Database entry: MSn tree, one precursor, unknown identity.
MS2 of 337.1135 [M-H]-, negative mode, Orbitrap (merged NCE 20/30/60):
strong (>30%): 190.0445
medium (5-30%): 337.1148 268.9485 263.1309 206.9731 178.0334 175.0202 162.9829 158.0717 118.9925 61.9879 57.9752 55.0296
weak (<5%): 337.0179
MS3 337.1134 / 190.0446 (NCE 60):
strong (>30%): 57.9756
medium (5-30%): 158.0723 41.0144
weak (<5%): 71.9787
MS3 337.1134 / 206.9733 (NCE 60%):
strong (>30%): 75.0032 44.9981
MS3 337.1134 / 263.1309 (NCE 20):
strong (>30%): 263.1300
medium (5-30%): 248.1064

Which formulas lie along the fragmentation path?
C18H17N4OS-, minus C9H9NO gives C9H8N3S-
{"formula": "C18H18N4OS", "smiles": "c1(SCC(=O)Nc2ccc(C)cc2)nnc(-c2ccccc2)n1C"}
